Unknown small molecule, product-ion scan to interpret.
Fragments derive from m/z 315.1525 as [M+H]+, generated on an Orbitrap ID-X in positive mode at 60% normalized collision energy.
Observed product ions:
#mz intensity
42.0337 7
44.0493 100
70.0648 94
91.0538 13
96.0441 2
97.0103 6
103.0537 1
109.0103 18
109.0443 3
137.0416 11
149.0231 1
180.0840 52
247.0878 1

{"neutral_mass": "314.1453", "precursor_ion": "C18H23N2OS+", "fragments": "180.0840 C10H14NS+; 70.0648 C4H8N+; 44.0493 C2H6N+", "diagnostic_ions": "91.0538 = benzyl/tropylium", "formula": "C18H22N2OS", "rdbe": "9", "groups": "amide, tertiary amine, benzene ring, piperidine, thiophene", "smiles": "c1ccccc1CNC(=O)CN1CCC(c2cccs2)CC1"}
